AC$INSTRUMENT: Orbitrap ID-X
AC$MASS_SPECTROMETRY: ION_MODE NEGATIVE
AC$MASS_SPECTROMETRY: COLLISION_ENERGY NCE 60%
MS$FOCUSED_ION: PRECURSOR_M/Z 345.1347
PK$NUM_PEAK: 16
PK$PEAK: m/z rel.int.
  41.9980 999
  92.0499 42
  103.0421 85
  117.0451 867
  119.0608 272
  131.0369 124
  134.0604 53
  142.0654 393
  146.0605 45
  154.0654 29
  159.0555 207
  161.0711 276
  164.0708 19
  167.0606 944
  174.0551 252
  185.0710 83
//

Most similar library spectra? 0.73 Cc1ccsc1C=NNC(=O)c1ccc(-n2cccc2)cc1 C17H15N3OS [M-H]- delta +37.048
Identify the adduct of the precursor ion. [M-H]-
Proposed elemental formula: C20H18N4O2
What's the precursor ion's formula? C20H17N4O2-
What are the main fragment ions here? 167.0606 C11H7N2-; 161.0711 C9H9N2O-; 159.0555 C9H7N2O-; 142.0654 C10H8N-; 119.0608 C7H7N2-; 117.0451 C7H5N2-; 103.0421 C7H5N-; 41.9980 CNO-
The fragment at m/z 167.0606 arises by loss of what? C9H10N2O2
Please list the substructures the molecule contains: amide; benzene ring; pyridine
Connectivity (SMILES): CC(=O)Nc1ccc(C=NNC(=O)c2cc3ccccc3nc2C)cc1
